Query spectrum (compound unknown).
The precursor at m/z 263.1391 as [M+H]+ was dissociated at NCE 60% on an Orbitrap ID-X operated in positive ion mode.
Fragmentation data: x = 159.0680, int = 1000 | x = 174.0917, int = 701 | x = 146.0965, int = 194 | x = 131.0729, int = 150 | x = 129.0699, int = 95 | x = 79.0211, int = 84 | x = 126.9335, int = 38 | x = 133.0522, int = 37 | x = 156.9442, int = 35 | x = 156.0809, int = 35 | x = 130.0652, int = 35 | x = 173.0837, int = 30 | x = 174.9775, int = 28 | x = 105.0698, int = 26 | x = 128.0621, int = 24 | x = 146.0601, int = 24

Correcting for [M+H]+, the parent compound comes out at 263.1391 - 1.0073 = 262.1318 Da.
Accurate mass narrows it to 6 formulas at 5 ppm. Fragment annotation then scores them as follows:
C14H18N2O3 +0.3 ppm, 93%
C9H19ClN6O +3.6 ppm, 29%
C8H19N6O2P +4.2 ppm, 91%
Fragment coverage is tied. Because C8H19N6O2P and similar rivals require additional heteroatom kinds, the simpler C14H18N2O3 is chosen (+0.3 ppm; RDBE 7).
Which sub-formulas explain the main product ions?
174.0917 C11H12NO+, loss of C3H7NO2
159.0680 C10H9NO+, loss of C4H10NO2
146.0965 C10H12N+, loss of C4H7NO3
131.0729 C9H9N+, loss of C5H10NO3
129.0699 C10H9+, loss of C4H10N2O3
Bond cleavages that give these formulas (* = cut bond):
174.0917 *CCc1c(C)[nH]c2ccc(O)cc12
159.0680 *Cc1c(C)[nH]c2ccc(O)cc12
146.0965 *Cc1c(C)[nH]c2ccc(*)cc12
131.0729 *c1ccc2[nH]c(C)c(*)c2c1
Any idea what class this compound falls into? Indoles and derivatives / Tryptamines and derivatives
Structure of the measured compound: SPR inhibitor 3, C14H18N2O3, COCC(=O)NCCc1c(C)[nH]c2ccc(O)cc12.
